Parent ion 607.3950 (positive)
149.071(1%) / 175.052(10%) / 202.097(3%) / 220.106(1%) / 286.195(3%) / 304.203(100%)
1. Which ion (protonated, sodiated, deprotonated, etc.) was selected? [2M+H]+
2. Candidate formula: C17H25N3O2
3. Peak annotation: 304.203 C17H26N3O2+, 175.052 C9H7N2O2+
4. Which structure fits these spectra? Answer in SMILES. C(=O)(c1ccc2[nH]c(CO)nc2c1)N(CC)CC(CC)CC
5. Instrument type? Bruker timsTOF Pro 2
6. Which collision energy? 20/40/60 eV combined
7. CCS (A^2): 252.0
